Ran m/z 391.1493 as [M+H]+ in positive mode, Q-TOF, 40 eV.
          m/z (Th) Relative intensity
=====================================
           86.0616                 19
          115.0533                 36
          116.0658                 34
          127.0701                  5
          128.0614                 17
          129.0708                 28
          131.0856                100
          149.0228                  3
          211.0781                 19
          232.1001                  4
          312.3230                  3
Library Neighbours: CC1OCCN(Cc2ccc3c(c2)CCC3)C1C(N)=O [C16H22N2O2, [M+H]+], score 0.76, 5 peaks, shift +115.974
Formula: C20H23FN2O3S
Smiles: O=S(=O)(c1cc(NCc2ccccc2C2CC2)ccc1F)N1CCOCC1
